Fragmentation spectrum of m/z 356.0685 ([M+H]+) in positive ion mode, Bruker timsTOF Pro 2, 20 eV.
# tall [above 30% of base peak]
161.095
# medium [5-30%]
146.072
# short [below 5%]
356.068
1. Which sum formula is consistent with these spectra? C15H12F3N3O2S
2. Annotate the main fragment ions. 146.072 C8H8N3+
3. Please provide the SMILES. CCNc1ccc(C#N)cc1NS(=O)(=O)c1ccc(F)c(F)c1F
